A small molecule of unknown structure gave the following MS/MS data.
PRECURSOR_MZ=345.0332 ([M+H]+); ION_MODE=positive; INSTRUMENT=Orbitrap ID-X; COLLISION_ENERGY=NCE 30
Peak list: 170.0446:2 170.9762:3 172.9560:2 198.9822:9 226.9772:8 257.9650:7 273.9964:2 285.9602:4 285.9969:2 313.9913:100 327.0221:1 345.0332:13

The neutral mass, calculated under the [M+H]+ assumption, is 345.0332 - 1.0073 = 344.0259 Da.
68 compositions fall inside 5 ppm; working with C13H14Cl2N4OS (-1.8 ppm; RDBE 8).
Fragment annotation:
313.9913 C12H10Cl2N3OS+, loss of methylamine (CH5N)
285.9602 C10H6Cl2N3OS+, loss of C3H9N
257.9650 C9H6Cl2N3S+, loss of C4H9NO
Substructure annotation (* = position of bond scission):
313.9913 *C(=O)CSc1nnc(-c2ccc(Cl)cc2Cl)n1CC
285.9602 *C(=O)CSc1nnc(-c2ccc(Cl)cc2Cl)n1*
Name: 2-{[5-(2,4-dichlorophenyl)-4-ethyl-4H-1,2,4-triazol-3-yl]sulfanyl}-N-methylacetamide; Formula: C13H14Cl2N4OS; SMILES: c1(SCC(=O)NC)nnc(-c2ccc(Cl)cc2Cl)n1CC
